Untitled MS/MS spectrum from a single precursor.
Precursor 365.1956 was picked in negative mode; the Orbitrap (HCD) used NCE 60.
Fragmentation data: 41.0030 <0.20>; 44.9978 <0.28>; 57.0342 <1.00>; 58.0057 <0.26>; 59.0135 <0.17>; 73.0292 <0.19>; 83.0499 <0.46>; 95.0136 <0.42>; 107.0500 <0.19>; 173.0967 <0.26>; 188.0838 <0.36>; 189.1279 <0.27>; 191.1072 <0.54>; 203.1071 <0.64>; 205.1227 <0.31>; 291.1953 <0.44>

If [M-H]- is correct, the neutral compound is 365.1956 + 1.0073 = 366.2029 Da.
With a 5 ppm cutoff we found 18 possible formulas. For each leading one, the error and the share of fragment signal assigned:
C21H31FO2S 0.0 ppm, 93%
C13H27FN6O5 +0.5 ppm, 66%
C16H26N6O4 +3.6 ppm, 100%
C20H30O6 -3.7 ppm, 100%
C14H28F2N6OS +4.2 ppm, 74%
Tied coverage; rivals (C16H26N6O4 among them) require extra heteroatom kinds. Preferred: C20H30O6, -3.7 ppm, RDBE 6.
Given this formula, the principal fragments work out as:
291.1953 C18H27O3-, loss of C2H2O3
203.1071 C13H15O2-, loss of C7H14O4
191.1072 C12H15O2-, loss of C8H14O4
188.0838 C12H12O2-, loss of C8H17O4
95.0136 C5H3O2-, loss of C15H26O4
83.0499 C5H7O-, loss of C15H22O5
57.0342 C3H5O-, loss of C17H24O5
Final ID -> OC1OC(=O)C=C1CCC1(C)C(C)CCC2(C)C1CC(O)C(O)C21CO1 | C20H30O6
What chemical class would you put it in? Dihydrofurans / Furanones
